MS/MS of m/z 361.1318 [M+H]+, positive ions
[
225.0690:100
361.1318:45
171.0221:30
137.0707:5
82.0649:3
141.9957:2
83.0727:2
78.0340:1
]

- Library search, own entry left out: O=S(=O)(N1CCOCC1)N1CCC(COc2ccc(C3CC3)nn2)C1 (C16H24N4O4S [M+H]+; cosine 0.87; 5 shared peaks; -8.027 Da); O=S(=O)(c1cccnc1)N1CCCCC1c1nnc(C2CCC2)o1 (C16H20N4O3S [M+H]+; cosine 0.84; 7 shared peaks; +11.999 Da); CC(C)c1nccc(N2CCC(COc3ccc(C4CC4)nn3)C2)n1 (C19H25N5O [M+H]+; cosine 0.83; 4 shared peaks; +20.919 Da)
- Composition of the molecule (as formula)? C17H20N4O3S
- Calculated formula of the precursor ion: C17H21N4O3S+
- In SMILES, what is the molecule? O=S(=O)(c1cccnc1)N1CCC(COc2ccc(C3CC3)nn2)C1
- Which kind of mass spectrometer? Orbitrap ID-X
- CE: 20% (normalized)
